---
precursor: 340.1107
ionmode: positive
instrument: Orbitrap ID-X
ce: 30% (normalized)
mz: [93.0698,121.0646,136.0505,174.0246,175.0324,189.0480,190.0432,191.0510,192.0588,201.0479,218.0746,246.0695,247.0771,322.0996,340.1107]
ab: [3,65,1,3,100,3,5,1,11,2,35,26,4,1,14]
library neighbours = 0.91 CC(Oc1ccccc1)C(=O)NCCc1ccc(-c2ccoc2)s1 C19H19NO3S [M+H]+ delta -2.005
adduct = [M+H]+
neutral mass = 339.1041
formula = C18H17N3O2S
groups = amide; benzene ring; thiophene
smiles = CC(Oc1ccccc1)C(=O)NCc1nccnc1-c1ccsc1
